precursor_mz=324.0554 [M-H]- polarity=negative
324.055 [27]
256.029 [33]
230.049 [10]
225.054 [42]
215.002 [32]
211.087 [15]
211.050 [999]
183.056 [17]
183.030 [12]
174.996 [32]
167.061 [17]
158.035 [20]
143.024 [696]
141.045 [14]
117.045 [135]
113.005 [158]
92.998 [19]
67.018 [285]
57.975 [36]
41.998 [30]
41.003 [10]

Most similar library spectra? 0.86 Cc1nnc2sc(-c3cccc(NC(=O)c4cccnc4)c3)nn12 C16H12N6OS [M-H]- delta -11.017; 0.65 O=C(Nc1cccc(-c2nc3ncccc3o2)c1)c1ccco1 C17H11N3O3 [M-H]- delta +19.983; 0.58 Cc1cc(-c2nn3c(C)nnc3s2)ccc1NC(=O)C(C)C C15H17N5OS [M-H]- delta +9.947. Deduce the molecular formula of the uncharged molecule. C15H11N5O2S. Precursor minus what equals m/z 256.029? C4H4O. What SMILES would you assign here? Cc1nnc2sc(-c3ccc(NC(=O)c4ccco4)cc3)nn12. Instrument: Orbitrap ID-X. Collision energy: NCE 45%.
